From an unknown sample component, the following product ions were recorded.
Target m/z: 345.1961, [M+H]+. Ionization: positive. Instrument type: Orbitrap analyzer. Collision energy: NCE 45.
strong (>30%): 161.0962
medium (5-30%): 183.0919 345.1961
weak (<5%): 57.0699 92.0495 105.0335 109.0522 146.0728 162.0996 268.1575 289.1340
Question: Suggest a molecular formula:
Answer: C23H24N2O
Question: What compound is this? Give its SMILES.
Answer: CC(C)(C)c1ccc(C(=O)Nc2ccc(Nc3ccccc3)cc2)cc1
